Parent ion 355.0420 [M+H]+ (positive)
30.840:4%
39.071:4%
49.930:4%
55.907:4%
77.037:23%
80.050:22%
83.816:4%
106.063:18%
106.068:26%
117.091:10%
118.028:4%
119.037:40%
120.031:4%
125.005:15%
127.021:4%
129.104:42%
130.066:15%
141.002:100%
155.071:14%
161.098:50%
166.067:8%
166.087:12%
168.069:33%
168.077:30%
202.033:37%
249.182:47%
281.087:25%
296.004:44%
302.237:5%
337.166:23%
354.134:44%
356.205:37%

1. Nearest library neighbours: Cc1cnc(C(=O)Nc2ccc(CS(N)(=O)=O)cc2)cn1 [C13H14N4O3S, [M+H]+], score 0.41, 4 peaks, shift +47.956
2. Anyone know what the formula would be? C14H14N2O5S2
3. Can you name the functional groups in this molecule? carboxylic acid, amide, aniline nitrogen, sulfonamide, benzene ring, thiophene
4. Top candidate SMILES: NC(=O)CCN(c1ccccc1)S(=O)(=O)c1cc(C(=O)O)cs1
5. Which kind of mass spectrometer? Bruker timsTOF Pro 2
6. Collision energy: 20/40/60 eV combined
7. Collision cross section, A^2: 181.9
